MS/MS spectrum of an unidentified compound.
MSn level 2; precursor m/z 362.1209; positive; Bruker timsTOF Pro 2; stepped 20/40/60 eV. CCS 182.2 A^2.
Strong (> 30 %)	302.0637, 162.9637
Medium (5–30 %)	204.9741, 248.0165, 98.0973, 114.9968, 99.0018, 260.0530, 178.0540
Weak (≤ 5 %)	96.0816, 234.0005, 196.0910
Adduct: [M+H]+
Formula: C14H23N3O4S2
Smiles: CCCOC1CCCN(S(=O)(=O)c2cnc(NC(C)=O)s2)CC1
